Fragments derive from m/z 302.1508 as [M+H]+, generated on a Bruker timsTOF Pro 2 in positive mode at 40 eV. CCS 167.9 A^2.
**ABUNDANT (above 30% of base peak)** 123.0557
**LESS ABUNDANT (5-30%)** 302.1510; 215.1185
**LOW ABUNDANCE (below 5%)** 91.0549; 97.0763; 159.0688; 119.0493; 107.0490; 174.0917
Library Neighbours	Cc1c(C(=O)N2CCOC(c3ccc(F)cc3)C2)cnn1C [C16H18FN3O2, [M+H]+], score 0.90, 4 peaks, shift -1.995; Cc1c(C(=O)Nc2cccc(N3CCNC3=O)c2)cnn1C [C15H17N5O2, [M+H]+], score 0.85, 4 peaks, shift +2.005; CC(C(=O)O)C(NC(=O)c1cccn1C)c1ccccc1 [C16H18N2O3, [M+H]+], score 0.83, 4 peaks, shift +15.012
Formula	C16H19N3O3
Groups	amide; phenol; benzene ring; morpholine; pyrazole
Smiles	Cc1cc(C(=O)N2CCOC(c3cccc(O)c3)C2)n(C)n1
Name	3-[4-(1,3-dimethyl-1H-pyrazole-5-carbonyl)morpholin-2-yl]phenol
